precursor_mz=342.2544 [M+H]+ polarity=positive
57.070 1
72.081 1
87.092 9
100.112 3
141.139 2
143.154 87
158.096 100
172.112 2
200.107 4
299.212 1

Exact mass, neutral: 341.2467
Candidate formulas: C13H33ClFN7 (+0.4 ppm), C21H31N3O (+1.2 ppm), C18H32FN3O2 (-2.1 ppm), C19H36NO2P (-3.6 ppm); 7 CHNOPSFCl formulas within 5 ppm
What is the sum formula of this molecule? C21H31N3O
Determine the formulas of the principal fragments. 200.107 C13H14NO+; 158.096 C11H12N+; 143.154 C8H19N2+; 87.092 C4H11N2+
Structure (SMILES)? CC(C)CN1CCN(C(=O)CCc2ccc3ccn(CC)c3c2)CC1
Known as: 3-(1-ETHYL-1H-INDOL-6-YL)-1-[4-(2-METHYLPROPYL)PIPERAZIN-1-YL]PROPAN-1-ONE
Which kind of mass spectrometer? Orbitrap ID-X
Which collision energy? NCE 45
